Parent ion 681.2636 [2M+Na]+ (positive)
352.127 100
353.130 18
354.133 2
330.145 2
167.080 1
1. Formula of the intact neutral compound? C17H19N3O4
2. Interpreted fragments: 352.127 C17H19N3NaO4+
3. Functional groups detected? amide, methoxy, benzene ring, pyridine, pyrrolidine
4. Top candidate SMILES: COC1CC(C(N)=O)N(C(=O)Cn2ccc3ccccc3c2=O)C1
5. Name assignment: (2S,4S)-4-methoxy-1-[2-(1-oxo-1,2-dihydroisoquinolin-2-yl)acetyl]pyrrolidine-2-carboxamide
6. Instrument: Bruker timsTOF Pro 2
7. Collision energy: stepped 20/40/60 eV
8. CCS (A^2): 236.7
